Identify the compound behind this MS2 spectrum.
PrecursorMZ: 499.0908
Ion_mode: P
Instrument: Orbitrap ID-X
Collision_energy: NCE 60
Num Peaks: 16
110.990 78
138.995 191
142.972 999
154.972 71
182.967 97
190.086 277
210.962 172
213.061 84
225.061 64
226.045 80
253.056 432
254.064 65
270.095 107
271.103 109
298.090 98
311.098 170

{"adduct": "[M+H]+", "precursor_ion": "C25H24ClN2O3S2+", "formula": "C25H23ClN2O3S2", "smiles": "O=C1CC(c2ccc(N3CCOCC3)cc2)(c2ccsc2)NC(=O)C1Sc1ccccc1Cl"}
